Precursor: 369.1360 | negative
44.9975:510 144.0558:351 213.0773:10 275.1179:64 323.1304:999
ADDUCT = [M+HCOO]-
FORMULA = C18H17FN4O
PRECURSOR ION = C19H18FN4O3-
FRAGMENTS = 323.1304 C18H16FN4O-
GROUPS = amide, benzene ring, aryl fluoride
SMILES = Cc1cccc(C(=O)NCCn2cc(-c3ccccc3)nn2)c1F
INSTRUMENT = Orbitrap ID-X
COLLISION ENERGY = NCE 15
